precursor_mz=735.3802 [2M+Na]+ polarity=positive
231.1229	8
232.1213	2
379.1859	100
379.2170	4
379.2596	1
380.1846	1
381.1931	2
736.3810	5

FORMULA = C18H24N6O2
GROUPS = amide; methoxy; pyrrolidine; pyrazole
SMILES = COC1CC(c2nc(C3CC3)n[nH]2)N(C(=O)c2[nH]nc3c2CCCC3)C1
INSTRUMENT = Bruker timsTOF Pro 2
COLLISION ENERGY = 20/40/60 eV combined
CCS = 271.4
